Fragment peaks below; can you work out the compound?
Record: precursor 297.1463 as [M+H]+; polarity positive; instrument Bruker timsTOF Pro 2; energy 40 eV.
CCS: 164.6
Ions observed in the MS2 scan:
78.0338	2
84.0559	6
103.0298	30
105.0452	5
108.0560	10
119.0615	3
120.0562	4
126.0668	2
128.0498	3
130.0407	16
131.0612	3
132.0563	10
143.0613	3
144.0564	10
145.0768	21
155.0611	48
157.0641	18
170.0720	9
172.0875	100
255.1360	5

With [M+H]+ as the ion type, we get M = 297.1463 - 1.0073 = 296.1390.
Considering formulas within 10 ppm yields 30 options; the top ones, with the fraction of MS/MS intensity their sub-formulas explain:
C15H16N6O +1.6 ppm, 100%
C12H17FN6O2 -2.3 ppm, 80%
C13H21N4O2P -4.0 ppm, 80%
C8H21N6O4P +9.6 ppm, 70%
C12H20N6OS -9.8 ppm, 80%
Taking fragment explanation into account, C15H16N6O ranks highest (+1.6 ppm; RDBE 11).
What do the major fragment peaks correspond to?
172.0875 C10H10N3+, loss of C5H7N3O
155.0611 C10H7N2+, loss of C5H10N4O
145.0768 C9H9N2+, loss of C6H8N4O
132.0563 C7H6N3+, loss of C8H11N3O
130.0407 C7H4N3+, loss of C8H13N3O
108.0560 C5H6N3+, loss of C10H11N3O
103.0298 C6H3N2+, loss of C9H14N4O
Our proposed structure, CC(=O)Nc1ccn(C2CCN(c3ncccc3C#N)C2)n1, matches the formula C15H16N6O.
